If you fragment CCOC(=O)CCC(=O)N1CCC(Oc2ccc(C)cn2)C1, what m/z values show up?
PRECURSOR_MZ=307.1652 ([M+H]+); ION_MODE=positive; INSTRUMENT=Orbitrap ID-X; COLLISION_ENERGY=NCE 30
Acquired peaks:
# Major (above 30% of base peak)
70.065 [C4H8N+] 101.023 [C4H5O3+] 110.060 [C6H8NO+] 129.054 [C6H9O3+] 152.070 [C8H10NO2+] 261.123 [C14H17N2O3+]
# Moderate (5-30%)
162.091 [C10H12NO+] 179.118 [C10H15N2O+] 198.113 [C10H16NO3+] 307.165 [C16H23N2O4+]
# Minor (below 5%)
91.054 123.055 130.029 [C8H4NO+] 150.091 [C9H12NO+]
